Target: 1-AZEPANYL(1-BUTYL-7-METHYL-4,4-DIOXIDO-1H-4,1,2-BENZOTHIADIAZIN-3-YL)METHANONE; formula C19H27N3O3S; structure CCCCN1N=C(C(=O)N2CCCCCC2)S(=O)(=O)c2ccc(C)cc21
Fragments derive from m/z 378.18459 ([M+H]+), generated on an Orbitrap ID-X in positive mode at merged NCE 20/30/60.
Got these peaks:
m/z 55.05396 <52> "C4H7+", 83.08512 <12> "C6H11+", 98.09610 <16> "C6H12N+", 118.06490 <25> "C8H8N+", 120.08055 <24> "C8H10N+", 126.09100 <42> "C7H12NO+", 138.03699 <29> "C7H8NS+", 145.07593 <30>, 151.03221 <26> "C7H7N2S+", 154.03198 <15> "C7H8NOS+", 161.07089 <50> "C9H9N2O+", 162.12766 <14> "C11H16N+", 166.03199 <100> "C8H8NOS+", 169.07636 <14>, 178.12266 <19>, 190.06867 <25>, 207.09518 <28> "C11H15N2S+", 208.07913 <25> "C11H14NOS+", 297.09106 <27>, 378.18496 <73> "C19H28N3O3S+".
